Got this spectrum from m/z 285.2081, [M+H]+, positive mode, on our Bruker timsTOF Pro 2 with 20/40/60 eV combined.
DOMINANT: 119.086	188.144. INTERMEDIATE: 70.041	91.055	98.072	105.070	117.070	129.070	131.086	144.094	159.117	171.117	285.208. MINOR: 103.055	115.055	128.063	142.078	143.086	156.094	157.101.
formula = C17H24N4
smiles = CCn1ncnc1CN1CCCC1c1cc(C)ccc1C
name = 5-{[2-(2,5-dimethylphenyl)pyrrolidin-1-yl]methyl}-1-ethyl-1H-1,2,4-triazole
